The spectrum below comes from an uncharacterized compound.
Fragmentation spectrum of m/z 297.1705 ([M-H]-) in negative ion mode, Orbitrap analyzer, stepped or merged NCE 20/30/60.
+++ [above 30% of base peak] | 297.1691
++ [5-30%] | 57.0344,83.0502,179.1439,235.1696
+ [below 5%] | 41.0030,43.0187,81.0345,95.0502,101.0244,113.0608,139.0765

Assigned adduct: [M-H]-. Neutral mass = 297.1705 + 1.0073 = 298.1778 Da.
We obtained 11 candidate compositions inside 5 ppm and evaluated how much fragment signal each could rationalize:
C14H28F2O2S -0.1 ppm, 48%
C16H26O5 -0.8 ppm, 100%
C10H27N4O4P +2.6 ppm, 87%
C17H27FOS +3.7 ppm, 66%
C9H23FN6O4 +4.3 ppm, 87%
Of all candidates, C16H26O5 explains the product ions best (-0.8 ppm, RDBE 4).
The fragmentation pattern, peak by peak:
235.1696 C15H23O2-, loss of CH2O3
179.1439 C12H19O-, loss of C4H6O4
83.0502 C5H7O-, loss of C11H18O4
57.0344 C3H5O-, loss of C13H20O4
43.0187 C2H3O-, loss of C14H22O4
Structural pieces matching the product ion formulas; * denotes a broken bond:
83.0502 *C1CC(O)CC1*
57.0344 *CC(C)O
Solution: 4-Epi-7-epi-brefeldin A seco-acid (C16H26O5), SMILES OC(=O)C=CC(O)C1CC(O)CC1C=CCCCC(C)O.
npclassifier: Fatty acids > Eicosanoids
Occurrence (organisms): Penicillium dodgei
